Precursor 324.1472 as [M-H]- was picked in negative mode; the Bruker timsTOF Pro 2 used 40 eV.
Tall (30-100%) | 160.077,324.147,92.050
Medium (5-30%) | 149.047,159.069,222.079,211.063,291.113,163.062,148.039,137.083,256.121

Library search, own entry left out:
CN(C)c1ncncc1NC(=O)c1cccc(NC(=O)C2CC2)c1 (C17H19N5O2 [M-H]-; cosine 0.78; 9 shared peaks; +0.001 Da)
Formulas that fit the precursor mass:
C17H19N5O2 (+1.9 ppm), C12H20ClN9 (+4.5 ppm), C11H21F2N5O4 (-5.2 ppm), C16H23NO6 (+6.0 ppm), C15H18F3N5 (+9.4 ppm); 30 CHNOPSFCl formulas within 10 ppm
Molecular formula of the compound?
C17H19N5O2
Label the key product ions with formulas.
291.113 C16H13N5O-; 222.079 C12H8N5-; 211.063 C11H7N4O-; 163.062 C7H7N4O-; 160.077 C10H10NO-; 149.047 C6H5N4O-; 148.039 C8H6NO2-; 92.050 C6H6N-
What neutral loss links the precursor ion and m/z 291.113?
CH5O
Which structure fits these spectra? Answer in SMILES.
CN(C)c1ncncc1NC(=O)c1ccc(NC(=O)C2CC2)cc1
